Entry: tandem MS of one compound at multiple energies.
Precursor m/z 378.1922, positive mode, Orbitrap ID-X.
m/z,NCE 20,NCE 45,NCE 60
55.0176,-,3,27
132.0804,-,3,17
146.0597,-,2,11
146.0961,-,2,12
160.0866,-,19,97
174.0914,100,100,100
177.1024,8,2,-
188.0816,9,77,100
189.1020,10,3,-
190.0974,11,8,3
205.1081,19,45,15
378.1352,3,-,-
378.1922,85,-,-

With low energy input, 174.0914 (C11H12NO+) is the prominent product ion; with high energy input, 188.0816 (C10H10N3O+) is.
adduct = [M+H]+
fragments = 205.1081 C10H13N4O+, 190.0974 C10H12N3O+, 189.1020 C11H13N2O+, 188.0816 C10H10N3O+, 174.0914 C11H12NO+, 160.0866 C9H10N3+, 146.0961 C10H12N+, 146.0597 C9H8NO+
formula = C21H23N5O2
smiles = Cc1nc2c(cc1C(=O)NC(C)c1ccc3c(c1)CCC(=O)N3)c(C)nn2C
